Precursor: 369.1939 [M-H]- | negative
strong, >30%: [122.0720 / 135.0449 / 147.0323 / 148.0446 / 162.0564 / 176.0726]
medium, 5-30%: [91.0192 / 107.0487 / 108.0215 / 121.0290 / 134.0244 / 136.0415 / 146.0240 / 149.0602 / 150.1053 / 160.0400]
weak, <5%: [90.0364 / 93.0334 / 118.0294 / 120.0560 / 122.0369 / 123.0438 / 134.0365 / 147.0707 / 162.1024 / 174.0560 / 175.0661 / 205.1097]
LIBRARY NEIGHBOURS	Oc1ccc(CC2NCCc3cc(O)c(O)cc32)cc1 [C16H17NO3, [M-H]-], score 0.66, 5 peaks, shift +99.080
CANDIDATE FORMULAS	C13H32ClN6O2P (-0.3 ppm), C15H29F3N4OS (-0.7 ppm), C20H26N4O3 (+1.9 ppm), C19H31ClN2O3 (-3.1 ppm), C15H27ClN8O (+4.2 ppm); 57 CHNOPSFCl formulas within 10 ppm
FORMULA	C20H26N4O3
PRECURSOR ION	C20H25N4O3-
NAME	3-(3-cyclobutyl-1-methyl-1H-pyrazol-5-yl)-1-cyclopropyl-1-[(4-hydroxy-3-methoxyphenyl)methyl]urea
SMILES	c1(OC)cc(CN(C(=O)Nc2cc(C3CCC3)nn2C)C2CC2)ccc1O
INSTRUMENT	Bruker timsTOF Pro 2
COLLISION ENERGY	60 eV
CCS	195.6
